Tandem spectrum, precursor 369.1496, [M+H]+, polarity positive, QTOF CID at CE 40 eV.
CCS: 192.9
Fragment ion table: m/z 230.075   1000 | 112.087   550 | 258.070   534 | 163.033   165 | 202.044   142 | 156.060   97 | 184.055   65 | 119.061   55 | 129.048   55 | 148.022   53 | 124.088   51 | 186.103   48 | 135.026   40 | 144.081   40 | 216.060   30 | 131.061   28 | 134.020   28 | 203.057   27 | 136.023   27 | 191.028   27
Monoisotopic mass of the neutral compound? 368.1419. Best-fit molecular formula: C18H20N6OS. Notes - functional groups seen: amide; thioether; benzene ring; pyrazole. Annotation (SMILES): Cc1cc(NC(=O)CSc2nc(C3CC3)n(-c3ccccc3)n2)n(C)n1.
